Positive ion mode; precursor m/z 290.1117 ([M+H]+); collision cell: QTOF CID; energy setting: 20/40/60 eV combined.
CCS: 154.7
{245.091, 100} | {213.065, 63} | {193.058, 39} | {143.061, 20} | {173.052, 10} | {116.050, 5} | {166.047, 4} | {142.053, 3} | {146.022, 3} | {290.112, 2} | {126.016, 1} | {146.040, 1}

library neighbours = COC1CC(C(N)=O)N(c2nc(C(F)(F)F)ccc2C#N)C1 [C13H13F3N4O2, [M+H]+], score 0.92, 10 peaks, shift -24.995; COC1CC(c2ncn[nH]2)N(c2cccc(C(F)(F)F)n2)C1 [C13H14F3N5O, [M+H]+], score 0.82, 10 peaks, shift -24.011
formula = C12H14F3N3O2
rdbe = 6
groups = amide; methoxy; pyridine; pyrrolidine; trifluoromethyl
smiles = COC1CC(C(N)=O)N(c2cccc(C(F)(F)F)n2)C1
name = (2S,4S)-4-methoxy-1-[6-(trifluoromethyl)pyridin-2-yl]pyrrolidine-2-carboxamide
